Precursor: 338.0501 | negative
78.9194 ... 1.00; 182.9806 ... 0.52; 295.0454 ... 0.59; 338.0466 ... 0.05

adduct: [M-H]-
neutral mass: 339.0582
formula: C14H18BrN3O2
fragments: 295.0454 C13H16BrN2O-, 182.9806 C8H8Br-, 78.9194 Br-
neutral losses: CHNO (isocyanic acid) to 295.0454
groups: amide, urea, benzene ring, pyrrolidine, aryl bromide
smiles: CC(C(=O)NC1CCN(C(N)=O)C1)c1ccc(Br)cc1
instrument: Bruker timsTOF Pro 2
collision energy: 20/40/60 eV combined
ccs: 175.7
